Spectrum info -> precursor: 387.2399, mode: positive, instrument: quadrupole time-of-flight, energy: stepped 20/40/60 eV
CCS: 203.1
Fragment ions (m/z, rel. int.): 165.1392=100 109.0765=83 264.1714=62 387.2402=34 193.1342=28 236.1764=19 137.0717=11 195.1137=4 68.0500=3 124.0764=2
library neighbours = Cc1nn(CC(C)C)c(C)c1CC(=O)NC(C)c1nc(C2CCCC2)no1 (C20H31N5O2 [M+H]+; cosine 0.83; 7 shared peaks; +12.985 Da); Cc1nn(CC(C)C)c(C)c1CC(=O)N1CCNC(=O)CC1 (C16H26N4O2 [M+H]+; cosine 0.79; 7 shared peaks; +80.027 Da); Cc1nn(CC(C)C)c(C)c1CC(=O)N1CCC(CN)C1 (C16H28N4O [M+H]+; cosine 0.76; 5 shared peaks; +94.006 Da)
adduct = [M+H]+
formula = C21H30N4O3
rdbe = 9
name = 2-{2-[3,5-dimethyl-1-(2-methylpropyl)-1H-pyrazol-4-yl]-N-methylacetamido}-N-(4-methoxyphenyl)acetamide
smiles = COc1ccc(NC(=O)CN(C)C(=O)Cc2c(C)nn(CC(C)C)c2C)cc1
